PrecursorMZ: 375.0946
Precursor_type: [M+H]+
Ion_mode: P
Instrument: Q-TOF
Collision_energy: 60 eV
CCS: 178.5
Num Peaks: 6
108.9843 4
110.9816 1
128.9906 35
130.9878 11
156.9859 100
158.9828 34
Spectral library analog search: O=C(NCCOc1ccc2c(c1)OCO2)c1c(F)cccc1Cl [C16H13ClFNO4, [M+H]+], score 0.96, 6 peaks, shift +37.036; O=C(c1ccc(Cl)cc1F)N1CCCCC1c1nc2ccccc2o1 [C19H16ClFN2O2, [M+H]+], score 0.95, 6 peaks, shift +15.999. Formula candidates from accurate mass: C10H19ClF4N2O6 (+1.5 ppm), C16H20ClFN2O3S (+1.6 ppm), C9H17ClF2N8O2S (+5.7 ppm), C10H18F3N6O2PS (-7.6 ppm); 157 CHNOPSFCl formulas within 10 ppm. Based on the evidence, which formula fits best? C16H20ClFN2O3S. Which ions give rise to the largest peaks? 128.9906 C6H3ClF+; 108.9843 C6H2Cl+. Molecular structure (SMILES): O=C(c1ccc(F)cc1Cl)N1CCC(N2CCS(=O)(=O)CC2)CC1.
